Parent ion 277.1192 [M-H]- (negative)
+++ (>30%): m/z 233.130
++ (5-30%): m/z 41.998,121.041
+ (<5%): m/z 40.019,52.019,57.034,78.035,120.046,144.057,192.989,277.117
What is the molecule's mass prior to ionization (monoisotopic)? 278.1267
Predicted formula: C14H18N2O4
Precursor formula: C14H17N2O4-
Structure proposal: CC1(C)CC(NC(=O)c2cccc(C(=O)O)n2)CCO1
MS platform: Orbitrap ID-X, MSn scans merged into one pseudo-MS2
Which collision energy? stepped or merged NCE 20/30/40/60
